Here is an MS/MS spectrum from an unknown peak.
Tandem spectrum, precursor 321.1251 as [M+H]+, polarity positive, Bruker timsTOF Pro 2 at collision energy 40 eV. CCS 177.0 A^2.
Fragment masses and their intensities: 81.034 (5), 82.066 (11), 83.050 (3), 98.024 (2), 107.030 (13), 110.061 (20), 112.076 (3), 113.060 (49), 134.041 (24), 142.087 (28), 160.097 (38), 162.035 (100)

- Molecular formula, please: C16H17FN2O4
- Known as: methyl 1-(5-fluoro-1H-indole-2-carbonyl)-4-hydroxypiperidine-4-carboxylate
- Any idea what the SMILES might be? COC(=O)C1(O)CCN(C(=O)c2cc3cc(F)ccc3[nH]2)CC1
